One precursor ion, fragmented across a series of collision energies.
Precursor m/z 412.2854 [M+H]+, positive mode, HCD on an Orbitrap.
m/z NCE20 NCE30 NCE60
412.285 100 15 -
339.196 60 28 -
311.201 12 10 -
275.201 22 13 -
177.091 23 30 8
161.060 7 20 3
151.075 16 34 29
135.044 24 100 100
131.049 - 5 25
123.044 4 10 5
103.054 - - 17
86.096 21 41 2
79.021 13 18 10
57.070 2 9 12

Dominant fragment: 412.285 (C26H38NO3+) at low energy, 135.044 (C8H7O2+) at high energy.
Fragments	339.196 C22H27O3+, 311.201 C21H27O2+, 177.091 C11H13O2+, 161.060 C10H9O2+, 135.044 C8H7O2+, 131.049 C9H7O+, 123.044 C7H7O2+, 103.054 C8H7+
Formula	C26H37NO3
Smiles	CC(C)CNC(=O)C=CC=CCCCCCCCCC=Cc1ccc2c(c1)OCO2
Name	Brachystamide b
